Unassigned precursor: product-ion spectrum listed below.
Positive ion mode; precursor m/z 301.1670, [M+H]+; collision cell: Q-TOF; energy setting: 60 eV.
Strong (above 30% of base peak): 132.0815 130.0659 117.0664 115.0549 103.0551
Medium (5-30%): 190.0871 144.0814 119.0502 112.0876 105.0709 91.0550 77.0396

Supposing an [M+H]+ ion, M works out to 301.1670 - 1.0073 = 300.1597 Da.
Within 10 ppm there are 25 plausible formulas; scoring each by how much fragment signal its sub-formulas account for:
C9H20N10S +1.4 ppm, 81%
C16H20N4O2 +3.7 ppm, 100%
C11H18F2N8 -8.4 ppm, 83%
C9H17FN10O +8.8 ppm, 87%
C21H20N2 -9.7 ppm, 80%
C16H20N4O2 was retained as the molecular formula: +3.7 ppm, RDBE 9, best fragment agreement.
Here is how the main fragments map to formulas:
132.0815 C9H10N+, loss of C7H11N3O2
130.0659 C9H8N+, loss of C7H13N3O2
115.0549 C9H7+, loss of C7H14N4O2
105.0709 C8H9+, loss of C8H12N4O2
103.0551 C8H7+, loss of C8H14N4O2
Structural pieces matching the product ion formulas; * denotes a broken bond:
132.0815 *C1CN(*)Cc2ccccc21
130.0659 *C1CN(*)Cc2ccccc21
The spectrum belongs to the C16H20N4O2 compound CCc1nnc(CN2Cc3ccccc3C(C(=O)O)C2)n1C.
